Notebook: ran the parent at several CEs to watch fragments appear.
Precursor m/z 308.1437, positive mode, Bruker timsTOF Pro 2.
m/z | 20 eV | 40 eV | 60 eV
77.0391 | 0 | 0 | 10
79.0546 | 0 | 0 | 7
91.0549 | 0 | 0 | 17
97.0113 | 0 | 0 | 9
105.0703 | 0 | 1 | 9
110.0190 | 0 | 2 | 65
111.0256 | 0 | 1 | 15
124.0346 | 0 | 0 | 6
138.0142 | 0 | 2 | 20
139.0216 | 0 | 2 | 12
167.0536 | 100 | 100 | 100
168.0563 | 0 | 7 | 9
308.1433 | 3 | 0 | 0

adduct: [M+H]+
formula: C15H21N3O2S
name: 5-methyl-N-[2-(5-methyl-1,2,4-oxadiazol-3-yl)propan-2-yl]-4-propylthiophene-2-carboxamide
smiles: CCCc1cc(C(=O)NC(C)(C)c2noc(C)n2)sc1C
